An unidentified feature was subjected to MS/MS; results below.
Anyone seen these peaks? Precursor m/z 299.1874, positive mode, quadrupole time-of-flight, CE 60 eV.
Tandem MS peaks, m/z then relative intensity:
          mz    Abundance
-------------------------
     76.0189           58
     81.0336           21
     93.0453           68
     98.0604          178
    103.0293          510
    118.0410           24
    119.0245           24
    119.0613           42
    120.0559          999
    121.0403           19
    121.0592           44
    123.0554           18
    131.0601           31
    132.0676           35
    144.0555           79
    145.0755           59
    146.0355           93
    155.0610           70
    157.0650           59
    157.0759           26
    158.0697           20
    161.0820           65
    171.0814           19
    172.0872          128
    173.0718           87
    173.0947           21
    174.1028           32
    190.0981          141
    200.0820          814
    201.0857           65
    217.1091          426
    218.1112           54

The [M+H]+ assignment implies a neutral mass of 299.1874 - 1.0073 = 298.1801 Da.
17 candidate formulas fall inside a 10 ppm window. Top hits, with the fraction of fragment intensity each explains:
C9H24ClFN8 +1.6 ppm, 37%
C17H22N4O +2.6 ppm, 96%
C9H26N6O3S +4.7 ppm, 40%
C12H22F4N4 +6.9 ppm, 34%
C10H19FN10 +7.7 ppm, 77%
The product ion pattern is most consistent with C17H22N4O (mass error +2.6 ppm, RDBE 9).
Given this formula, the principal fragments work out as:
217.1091 C11H13N4O+, loss of C6H10
200.0820 C11H10N3O+, loss of C6H13N
172.0872 C10H10N3+, loss of C7H13NO
145.0755 C9H9N2+, loss of C8H14N2O
132.0676 C8H8N2+, loss of C9H15N2O
119.0613 C7H7N2+, loss of C10H16N2O
103.0293 C6H3N2+, loss of C11H20N2O
93.0453 C5H5N2+, loss of C12H18N2O
76.0189 C5H2N+, loss of C12H21N3O
Candidate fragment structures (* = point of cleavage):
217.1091 *Nc1ccc(-c2nc(C)c(C)c(=O)[nH]2)cn1
200.0820 *c1ccc(-c2nc(C)c(C)c(=O)[nH]2)cn1
93.0453 *Nc1ccc(*)cn1
76.0189 *c1ccc(*)nc1
We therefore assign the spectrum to Cc1nc(-c2ccc(NC3CCCCC3)nc2)[nH]c(=O)c1C, a compound of formula C17H22N4O.
